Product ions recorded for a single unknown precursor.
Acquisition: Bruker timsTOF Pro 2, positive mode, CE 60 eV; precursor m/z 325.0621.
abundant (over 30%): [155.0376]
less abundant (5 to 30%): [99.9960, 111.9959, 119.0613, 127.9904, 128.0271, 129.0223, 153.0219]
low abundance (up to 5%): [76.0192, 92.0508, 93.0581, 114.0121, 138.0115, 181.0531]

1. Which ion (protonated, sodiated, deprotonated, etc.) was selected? [M+H]+
2. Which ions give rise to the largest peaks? 155.0376 C7H8ClN2+, 129.0223 C5H6ClN2+, 127.9904 C5H3ClNO+, 111.9959 C5H3ClN+, 99.9960 C4H3ClN+
3. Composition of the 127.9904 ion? C5H3ClNO+
4. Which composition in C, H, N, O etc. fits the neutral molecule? C14H14Cl2N4O
5. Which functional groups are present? amide, pyridine, piperazine, aryl chloride
6. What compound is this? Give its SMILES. Clc1cccnc1N1CCN(C(=O)c2cc(Cl)c[nH]2)CC1
